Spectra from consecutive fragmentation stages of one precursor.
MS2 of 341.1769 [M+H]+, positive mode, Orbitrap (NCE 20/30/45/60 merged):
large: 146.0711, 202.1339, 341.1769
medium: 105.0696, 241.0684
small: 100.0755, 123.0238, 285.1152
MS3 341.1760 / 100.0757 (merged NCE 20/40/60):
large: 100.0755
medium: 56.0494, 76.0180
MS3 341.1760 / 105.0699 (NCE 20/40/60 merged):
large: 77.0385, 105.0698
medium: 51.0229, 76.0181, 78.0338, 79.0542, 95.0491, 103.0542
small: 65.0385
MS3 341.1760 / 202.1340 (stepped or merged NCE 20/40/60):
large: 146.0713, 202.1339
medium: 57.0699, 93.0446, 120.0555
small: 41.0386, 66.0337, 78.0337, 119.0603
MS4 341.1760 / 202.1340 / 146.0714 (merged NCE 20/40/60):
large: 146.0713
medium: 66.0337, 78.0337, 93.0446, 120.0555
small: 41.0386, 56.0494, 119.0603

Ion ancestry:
C19H22FN4O+, minus C7H6FNO gives C12H16N3+, minus C4H8 gives C8H8N3+
Formula: C19H21FN4O
Smiles: CC(C)Cn1c(CCNC(=O)c2ccccc2F)nc2cccnc21
Name: 2-FLUORO-N-{2-[3-(2-METHYLPROPYL)-3H-IMIDAZO[4,5-B]PYRIDIN-2-YL]ETHYL}BENZAMIDE
